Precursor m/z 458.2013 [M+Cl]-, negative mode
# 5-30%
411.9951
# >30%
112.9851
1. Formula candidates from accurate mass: C25H30FN3O2 (-0.7 ppm), C20H31ClFN7 (+1.3 ppm), C21H39Cl2NO3 (+2.8 ppm); 34 CHNOPSFCl formulas within 5 ppm
2. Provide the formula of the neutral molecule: C25H30FN3O2
3. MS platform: Orbitrap ID-X
4. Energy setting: NCE 20
